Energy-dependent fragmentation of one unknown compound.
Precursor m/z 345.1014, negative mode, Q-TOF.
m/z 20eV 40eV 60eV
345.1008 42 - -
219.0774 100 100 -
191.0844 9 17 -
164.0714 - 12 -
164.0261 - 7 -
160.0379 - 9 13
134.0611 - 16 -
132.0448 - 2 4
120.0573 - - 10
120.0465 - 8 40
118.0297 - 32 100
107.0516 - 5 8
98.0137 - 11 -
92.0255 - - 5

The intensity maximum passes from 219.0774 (C11H11N2O3-) at low energy to 118.0297 (C7H4NO-) at high energy.
Adduct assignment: [M-H]-. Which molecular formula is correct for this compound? C18H19ClN2O3. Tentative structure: COc1ccc(CNC(=O)CNC(=O)c2ccc(C)cc2Cl)cc1.
